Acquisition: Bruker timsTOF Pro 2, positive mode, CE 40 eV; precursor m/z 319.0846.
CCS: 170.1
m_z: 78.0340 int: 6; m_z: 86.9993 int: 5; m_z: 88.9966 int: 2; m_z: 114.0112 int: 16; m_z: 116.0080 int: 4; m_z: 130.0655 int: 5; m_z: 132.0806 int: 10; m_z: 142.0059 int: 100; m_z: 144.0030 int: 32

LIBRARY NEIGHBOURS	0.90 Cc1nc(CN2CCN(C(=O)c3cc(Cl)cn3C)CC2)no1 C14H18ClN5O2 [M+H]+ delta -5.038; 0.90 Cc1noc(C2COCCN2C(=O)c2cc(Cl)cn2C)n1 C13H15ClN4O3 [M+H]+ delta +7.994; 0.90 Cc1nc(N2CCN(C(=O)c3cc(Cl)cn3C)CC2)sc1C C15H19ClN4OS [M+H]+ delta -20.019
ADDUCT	[M+H]+
FORMULA	C16H15ClN2O3
FRAGMENTS	142.0059 C6H5ClNO+, 132.0806 C9H10N+, 130.0655 C9H8N+, 114.0112 C5H5ClN+, 78.0340 C5H4N+
SMILES	Cn1cc(Cl)cc1C(=O)N1Cc2ccccc2CC1C(=O)O
